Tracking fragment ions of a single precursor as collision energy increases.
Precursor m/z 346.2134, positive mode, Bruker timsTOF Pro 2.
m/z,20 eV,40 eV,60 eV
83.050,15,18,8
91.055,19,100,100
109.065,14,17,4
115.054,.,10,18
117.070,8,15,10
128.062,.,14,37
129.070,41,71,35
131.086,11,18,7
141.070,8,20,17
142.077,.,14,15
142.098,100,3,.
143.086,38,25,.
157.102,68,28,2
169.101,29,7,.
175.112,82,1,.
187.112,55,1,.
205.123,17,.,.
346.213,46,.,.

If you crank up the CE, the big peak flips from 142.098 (C6H12N3O+) to 91.055 (C7H7+).
Adduct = [M+H]+
Fragments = 205.123 C13H17O2+, 187.112 C13H15O+, 175.112 C12H15O+, 169.101 C13H13+, 157.102 C12H13+, 143.086 C11H11+, 142.098 C6H12N3O+, 142.077 C11H10+
Formula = C19H27N3O3
Smiles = CCCc1nc(CNC(c2ccccc2)C2(CO)CCOCC2)no1
